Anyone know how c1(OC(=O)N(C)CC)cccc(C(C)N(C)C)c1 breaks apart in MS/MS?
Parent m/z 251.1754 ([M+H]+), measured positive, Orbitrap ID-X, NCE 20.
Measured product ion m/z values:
• 46.0650/40
• 86.0598/10
• 206.1177/100
• 251.1758/3
